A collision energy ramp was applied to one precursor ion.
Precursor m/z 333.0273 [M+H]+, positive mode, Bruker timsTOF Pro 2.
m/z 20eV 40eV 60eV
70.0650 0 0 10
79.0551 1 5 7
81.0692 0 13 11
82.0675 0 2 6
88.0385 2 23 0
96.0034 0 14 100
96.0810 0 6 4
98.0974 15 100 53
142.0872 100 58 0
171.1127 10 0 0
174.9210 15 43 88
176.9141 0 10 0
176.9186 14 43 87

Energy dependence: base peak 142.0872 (C7H12NO2+) at low CE -> 96.0034 (C5H4S+) at high CE.
{"formula": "C12H17BrN2O2S", "smiles": "O=C(NCc1ccc(Br)s1)N1CCCC(O)CC1"}
